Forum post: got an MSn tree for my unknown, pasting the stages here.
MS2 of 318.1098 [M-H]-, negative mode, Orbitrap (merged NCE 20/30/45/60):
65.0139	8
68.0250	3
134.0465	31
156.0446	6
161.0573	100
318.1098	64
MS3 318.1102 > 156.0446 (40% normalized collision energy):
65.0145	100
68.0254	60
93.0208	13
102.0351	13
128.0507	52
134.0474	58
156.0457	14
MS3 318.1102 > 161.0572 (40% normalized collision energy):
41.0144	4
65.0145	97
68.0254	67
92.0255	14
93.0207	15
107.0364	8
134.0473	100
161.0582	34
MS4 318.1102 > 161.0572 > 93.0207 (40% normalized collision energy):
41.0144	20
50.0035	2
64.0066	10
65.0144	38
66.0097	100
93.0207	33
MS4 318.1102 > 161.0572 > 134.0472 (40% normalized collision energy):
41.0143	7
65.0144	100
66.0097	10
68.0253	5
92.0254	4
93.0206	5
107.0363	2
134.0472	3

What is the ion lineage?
C16H12N7O- -(C6H6N6)-> C10H6NO-
C16H12N7O- -(C10H7NO)-> C6H5N6- -(CHN)-> C5H4N5-
FORMULA	C16H13N7O
SMILES	O=C(Cn1ccc2ccccc21)Nc1cc(-n2cncn2)ncn1
